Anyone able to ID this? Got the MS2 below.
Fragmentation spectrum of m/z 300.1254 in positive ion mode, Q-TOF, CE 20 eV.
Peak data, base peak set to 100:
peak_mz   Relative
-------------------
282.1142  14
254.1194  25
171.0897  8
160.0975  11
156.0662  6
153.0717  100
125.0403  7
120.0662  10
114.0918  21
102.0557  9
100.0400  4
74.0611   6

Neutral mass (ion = [M+H]+): 300.1254 - 1.0073 = 299.1181 Da.
We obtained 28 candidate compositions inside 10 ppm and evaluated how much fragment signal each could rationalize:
C8H22N5O3PS +0.1 ppm, 100%
C14H18FNO5 +4.1 ppm, 100%
C17H17NO4 +7.9 ppm, 97%
Equal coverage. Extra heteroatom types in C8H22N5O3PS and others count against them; C14H18FNO5 stands (+4.1 ppm, RDBE 6).
Interpretation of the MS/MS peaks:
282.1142 C14H17FNO4+, loss of water (H2O)
254.1194 C13H17FNO3+, loss of formic acid (or H2O + CO) (CH2O2)
171.0897 C8H13NO3+, loss of C6H6FO2
160.0975 C7H14NO3+, loss of C7H5FO2
153.0717 C9H10FO+, loss of C5H9NO4
125.0403 C7H6FO+, loss of C7H13NO4
120.0662 C4H10NO3+, loss of C10H9FO2
114.0918 C6H12NO+, loss of C8H7FO4
102.0557 C4H8NO2+, loss of C10H11FO3
Fragment-to-structure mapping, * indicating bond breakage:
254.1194 *C(NC(=O)C(CC)Oc1ccccc1F)C(C)O
160.0975 *OC(CC)C(=O)NC(*)C(C)O
153.0717 *C(CC)Oc1ccccc1F
125.0403 *C(*)Oc1ccccc1F
This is (2S,3R)-2-[2-(2-fluorophenoxy)butanamido]-3-hydroxybutanoic acid (C14H18FNO5): CCC(Oc1ccccc1F)C(=O)NC(C(=O)O)C(C)O
